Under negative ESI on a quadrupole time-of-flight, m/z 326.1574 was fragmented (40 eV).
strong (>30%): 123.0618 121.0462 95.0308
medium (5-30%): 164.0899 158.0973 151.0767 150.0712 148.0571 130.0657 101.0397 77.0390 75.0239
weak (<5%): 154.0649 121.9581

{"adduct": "[M-H]-", "formula": "C20H22FNO2", "rdbe": "10", "groups": "carboxylic acid, tertiary amine, benzene ring, piperidine, aryl fluoride", "smiles": "CC(c1cccc(F)c1)N1CCC(c2ccccc2C(=O)O)CC1"}
